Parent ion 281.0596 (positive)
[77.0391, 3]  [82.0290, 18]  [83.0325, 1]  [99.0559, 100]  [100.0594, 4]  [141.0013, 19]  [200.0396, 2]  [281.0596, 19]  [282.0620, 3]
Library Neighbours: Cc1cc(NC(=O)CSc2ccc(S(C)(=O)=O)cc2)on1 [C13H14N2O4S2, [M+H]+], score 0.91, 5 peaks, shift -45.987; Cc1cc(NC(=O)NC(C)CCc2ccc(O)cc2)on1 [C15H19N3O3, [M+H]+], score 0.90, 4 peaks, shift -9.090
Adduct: [M+H]+
Neutral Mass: 280.0518
Formula: C12H12N2O4S
Name: 2-(benzenesulfonyl)-N-(3-methyl-1,2-oxazol-5-yl)acetamide
Smiles: Cc1cc(NC(=O)CS(=O)(=O)c2ccccc2)on1
Instrument: Bruker timsTOF Pro 2
Collision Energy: 20 eV
Ccs: 163.1
